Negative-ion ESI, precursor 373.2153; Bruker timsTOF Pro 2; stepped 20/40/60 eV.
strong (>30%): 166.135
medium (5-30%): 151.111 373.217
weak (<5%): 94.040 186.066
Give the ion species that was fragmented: [M-H]-. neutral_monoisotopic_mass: 374.2230. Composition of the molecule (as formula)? C19H27FN6O. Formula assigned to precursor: C19H26FN6O-. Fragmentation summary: 186.066 C10H8N3O-, 166.135 C9H16N3-. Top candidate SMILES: CC(C)CCc1cc(NC(=O)NC2CCN(c3ncccc3F)C2)n(C)n1.
